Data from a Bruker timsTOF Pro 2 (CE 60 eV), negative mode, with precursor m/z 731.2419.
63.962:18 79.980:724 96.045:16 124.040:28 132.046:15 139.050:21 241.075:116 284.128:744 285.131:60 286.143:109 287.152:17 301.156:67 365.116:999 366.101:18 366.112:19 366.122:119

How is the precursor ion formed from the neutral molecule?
[2M-H]-
Anyone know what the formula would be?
C17H22N2O5S
Please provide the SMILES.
CCCOc1ccc(CNC(=O)c2cc(S(N)(=O)=O)oc2C)c(C)c1
Which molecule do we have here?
2-methyl-N-[(2-methyl-4-propoxyphenyl)methyl]-5-sulfamoylfuran-3-carboxamide
